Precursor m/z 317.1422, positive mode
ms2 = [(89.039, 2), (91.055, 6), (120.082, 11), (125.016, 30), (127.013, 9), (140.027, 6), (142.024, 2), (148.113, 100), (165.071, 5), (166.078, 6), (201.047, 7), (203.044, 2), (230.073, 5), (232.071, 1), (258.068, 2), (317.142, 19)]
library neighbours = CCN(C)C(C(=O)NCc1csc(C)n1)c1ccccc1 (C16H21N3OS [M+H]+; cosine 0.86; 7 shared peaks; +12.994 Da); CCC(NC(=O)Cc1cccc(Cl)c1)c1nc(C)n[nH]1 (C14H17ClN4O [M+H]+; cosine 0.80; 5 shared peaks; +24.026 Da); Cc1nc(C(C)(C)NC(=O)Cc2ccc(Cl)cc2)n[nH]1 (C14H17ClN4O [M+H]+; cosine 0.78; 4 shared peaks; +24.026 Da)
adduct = [M+H]+
formula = C18H21ClN2O
fragments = 148.113 C10H14N+; 140.027 C7H7ClN+; 125.016 C7H6Cl+; 120.082 C8H10N+; 91.055 C7H7+
smiles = CCN(C)C(C(=O)NCc1ccc(Cl)cc1)c1ccccc1
instrument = Bruker timsTOF Pro 2
collision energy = 20/40/60 eV combined
ccs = 176.9
